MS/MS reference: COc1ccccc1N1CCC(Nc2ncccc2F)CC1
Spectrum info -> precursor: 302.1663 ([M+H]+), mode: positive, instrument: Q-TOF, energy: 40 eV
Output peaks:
strong (>30%): 121.0540 136.0765 162.0925 174.0924 190.1233
medium (5-30%): 120.0452 130.0665 131.0734 133.0533 134.0608 135.0685 146.0612 147.0699 148.0762 151.0677 160.0767
weak (<5%): 106.0655 159.1044 179.0989 188.1078
Collision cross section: 166.5
